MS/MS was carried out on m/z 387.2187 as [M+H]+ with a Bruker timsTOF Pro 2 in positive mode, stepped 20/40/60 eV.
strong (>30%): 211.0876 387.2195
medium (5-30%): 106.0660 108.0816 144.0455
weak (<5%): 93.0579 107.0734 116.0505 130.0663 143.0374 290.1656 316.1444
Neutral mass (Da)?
386.2107
Elemental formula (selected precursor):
C24H27N4O+
Assigned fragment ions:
211.0876 C13H11N2O+, 144.0455 C9H6NO+, 108.0816 C7H10N+
m/z 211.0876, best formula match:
C13H11N2O+
From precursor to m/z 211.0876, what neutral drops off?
C11H16N2
From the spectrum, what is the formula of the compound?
C24H26N4O
Number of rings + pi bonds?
14
Substructures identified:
amide; nitrile; benzene ring; pyridine; indole
Compound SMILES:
Cc1ccc(CN(CC2CC2)C(=O)c2cn(CCCC#N)c3ccccc23)cn1
